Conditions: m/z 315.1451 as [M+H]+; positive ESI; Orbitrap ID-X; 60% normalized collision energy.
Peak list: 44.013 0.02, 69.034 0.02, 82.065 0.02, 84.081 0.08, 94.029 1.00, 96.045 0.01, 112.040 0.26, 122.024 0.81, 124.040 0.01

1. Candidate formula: C16H18N4O3
2. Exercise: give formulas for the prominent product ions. 122.024 C6H4NO2+, 94.029 C5H4NO+, 84.081 C5H10N+
3. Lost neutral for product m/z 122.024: C10H15N3O
4. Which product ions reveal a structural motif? 84.081 = tetrahydropyridinium (piperidine type)
5. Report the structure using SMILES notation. O=C(c1cncc(O)c1)N1CCCCC1c1noc(C2CC2)n1
